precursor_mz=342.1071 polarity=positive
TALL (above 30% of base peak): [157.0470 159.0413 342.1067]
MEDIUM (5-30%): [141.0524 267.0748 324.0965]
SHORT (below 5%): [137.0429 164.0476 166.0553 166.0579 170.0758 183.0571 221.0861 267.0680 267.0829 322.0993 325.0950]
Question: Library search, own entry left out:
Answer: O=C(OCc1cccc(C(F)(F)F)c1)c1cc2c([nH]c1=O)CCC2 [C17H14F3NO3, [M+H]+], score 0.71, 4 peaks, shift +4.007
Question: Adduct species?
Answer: [M+H]+
Question: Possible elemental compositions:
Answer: C15H14F3N3O3 (+3.2 ppm), C10H12F5N7O (-7.4 ppm), C16H20ClNO5 (-9.3 ppm); 80 CHNOPSFCl formulas within 10 ppm
Question: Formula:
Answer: C15H14F3N3O3
Question: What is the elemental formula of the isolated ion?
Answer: C15H15F3N3O3+
Question: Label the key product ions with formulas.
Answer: 324.0965 C15H13F3N3O2+, 322.0993 C15H14F2N3O3+, 267.0748 C13H10F3N2O+, 159.0413 C8H6F3+
Question: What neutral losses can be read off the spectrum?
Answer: H2O (water) to 324.0965; FH (hydrogen fluoride) to 322.0993
Question: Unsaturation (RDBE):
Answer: 9
Question: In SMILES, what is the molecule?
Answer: CN(Cc1cccc(C(F)(F)F)c1)C(=O)c1c(C(=O)O)cnn1C
Question: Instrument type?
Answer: Bruker timsTOF Pro 2
Question: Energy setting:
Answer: 20 eV
Question: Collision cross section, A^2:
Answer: 167.5
